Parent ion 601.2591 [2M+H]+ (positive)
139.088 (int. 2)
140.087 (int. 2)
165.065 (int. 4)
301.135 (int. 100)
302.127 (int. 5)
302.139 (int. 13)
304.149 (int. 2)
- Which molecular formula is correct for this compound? C17H17FN2O2
- Interpreted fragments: 301.135 C17H18FN2O2+; 165.065 C8H9N2O2+
- Give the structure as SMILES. Cc1cc(=O)n(C)cc1NC(=O)C1CC1c1ccc(F)cc1
- Instrument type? Bruker timsTOF Pro 2
- CE: stepped 20/40/60 eV
